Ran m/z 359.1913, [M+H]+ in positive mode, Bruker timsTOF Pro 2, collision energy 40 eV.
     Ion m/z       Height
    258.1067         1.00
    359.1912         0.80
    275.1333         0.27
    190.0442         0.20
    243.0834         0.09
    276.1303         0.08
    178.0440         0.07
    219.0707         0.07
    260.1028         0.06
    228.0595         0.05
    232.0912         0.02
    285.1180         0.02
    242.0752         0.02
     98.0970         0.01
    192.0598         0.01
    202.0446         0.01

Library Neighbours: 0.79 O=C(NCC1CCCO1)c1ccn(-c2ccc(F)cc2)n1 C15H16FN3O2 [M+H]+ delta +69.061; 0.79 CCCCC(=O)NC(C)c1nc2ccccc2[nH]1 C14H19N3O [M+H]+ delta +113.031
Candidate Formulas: C17H33Cl2FO2 (-0.4 ppm), C19H32ClO2P (+3.3 ppm), C19H26N4OS (+3.6 ppm), C21H24F2N2O (-4.6 ppm), C11H30N6O3S2 (+5.4 ppm); 56 CHNOPSFCl formulas within 10 ppm
Formula: C19H26N4OS
Fragments: 275.1333 C14H19N4S+, 258.1067 C14H16N3S+, 228.0595 C12H10N3S+, 219.0707 C10H11N4S+, 190.0442 C9H8N3S+, 178.0440 C8H8N3S+
Smiles: CC(C)CC(=O)NC1CN(c2cc(-c3cccs3)ncn2)CC1(C)C
